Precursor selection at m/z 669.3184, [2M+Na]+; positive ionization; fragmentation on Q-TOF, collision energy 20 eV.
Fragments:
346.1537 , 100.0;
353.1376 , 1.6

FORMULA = C16H22FN3O3
FRAGMENTS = 346.1537 C16H22FN3NaO3+
